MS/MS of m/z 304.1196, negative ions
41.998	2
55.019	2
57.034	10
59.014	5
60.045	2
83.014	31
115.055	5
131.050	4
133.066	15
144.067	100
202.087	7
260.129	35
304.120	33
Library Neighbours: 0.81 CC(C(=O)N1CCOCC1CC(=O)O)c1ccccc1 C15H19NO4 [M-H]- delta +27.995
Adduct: [M-H]-
Neutral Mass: 305.1263
Candidate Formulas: C16H19NO5 (+1.8 ppm), C14H21F2NO2S (+2.5 ppm), C14H24FNOS2 (-4.8 ppm); 15 CHNOPSFCl formulas within 5 ppm
Formula: C16H19NO5
Precursor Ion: C16H18NO5-
Fragments: 260.129 C15H18NO3-, 144.067 C6H10NO3-, 83.014 C4H3O2-
Smiles: O=C(O)CC1COCCN1C(=O)C1OCCc2ccccc21
Instrument: Orbitrap ID-X, MSn scans merged into one pseudo-MS2
Collision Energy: stepped or merged NCE 20/30/40/60
